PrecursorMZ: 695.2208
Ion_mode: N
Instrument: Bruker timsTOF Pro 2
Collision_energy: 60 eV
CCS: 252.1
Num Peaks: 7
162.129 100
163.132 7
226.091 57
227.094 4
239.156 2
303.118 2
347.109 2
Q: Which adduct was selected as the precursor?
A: [2M-H]-
Q: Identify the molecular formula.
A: C17H20N2O4S
Q: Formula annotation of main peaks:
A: 226.091 C11H16NO2S-; 162.129 C11H16N-
Q: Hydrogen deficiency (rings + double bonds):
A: 9
Q: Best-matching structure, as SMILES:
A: CN(c1ccc(C(C)(C)C)cc1)S(=O)(=O)c1cc(C(=O)O)ccn1
